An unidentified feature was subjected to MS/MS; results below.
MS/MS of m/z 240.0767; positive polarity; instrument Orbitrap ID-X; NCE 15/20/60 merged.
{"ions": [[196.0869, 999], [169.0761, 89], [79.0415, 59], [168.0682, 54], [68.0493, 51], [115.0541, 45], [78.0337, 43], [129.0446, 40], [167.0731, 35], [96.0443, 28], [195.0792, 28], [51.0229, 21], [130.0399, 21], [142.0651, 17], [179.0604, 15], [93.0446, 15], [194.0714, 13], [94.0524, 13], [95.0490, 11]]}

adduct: [M+H]+
neutral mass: 239.0695
precursor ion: C13H10N3O2+
fragments: 196.0869 C12H10N3+; 79.0415 C5H5N+; 78.0337 C5H4N+
neutral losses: CO2 (carbon dioxide) to 196.0869
formula: C13H9N3O2
rdbe: 11
groups: carboxylic acid; benzene ring; pyridine; pyrazole
smiles: O=C(O)c1ncccc1-n1ncc2ccccc21
